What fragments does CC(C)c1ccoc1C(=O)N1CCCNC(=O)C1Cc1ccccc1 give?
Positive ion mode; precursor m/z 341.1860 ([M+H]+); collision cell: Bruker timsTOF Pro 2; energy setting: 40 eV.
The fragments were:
194.118	35
166.086	4
160.112	3
137.060	100
134.097	4
119.049	2
109.065	5
109.029	3
105.070	11
91.055	4
81.070	2
